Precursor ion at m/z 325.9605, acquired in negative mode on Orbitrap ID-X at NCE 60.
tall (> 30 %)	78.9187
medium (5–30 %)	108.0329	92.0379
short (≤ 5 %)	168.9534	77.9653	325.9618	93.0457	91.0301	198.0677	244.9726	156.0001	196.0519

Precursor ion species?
[M-H]-
Elemental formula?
C11H10BrN3O2S
What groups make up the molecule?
aniline nitrogen; sulfonamide; benzene ring; pyridine; aryl bromide
Predicted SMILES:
NS(=O)(=O)c1cnccc1Nc1cccc(Br)c1
